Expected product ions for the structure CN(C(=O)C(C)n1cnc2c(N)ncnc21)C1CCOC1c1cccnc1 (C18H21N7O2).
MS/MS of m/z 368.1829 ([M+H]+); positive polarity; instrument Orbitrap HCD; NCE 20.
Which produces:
strong (>30%): 368.182
medium (5-30%): 148.076 161.107 162.077 190.072 221.115
